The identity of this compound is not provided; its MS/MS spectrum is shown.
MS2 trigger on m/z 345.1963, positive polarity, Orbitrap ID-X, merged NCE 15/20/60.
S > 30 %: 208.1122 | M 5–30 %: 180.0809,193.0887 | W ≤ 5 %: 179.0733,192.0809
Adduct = [M+H]+
Neutral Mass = 344.1889
Precursor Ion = C23H25N2O+
Formula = C23H24N2O
Groups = methoxy, secondary amine, benzene ring, indole
Name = HLCL-61
Smiles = CCn1c2ccccc2c2cc(CNCc3ccccc3OC)ccc21
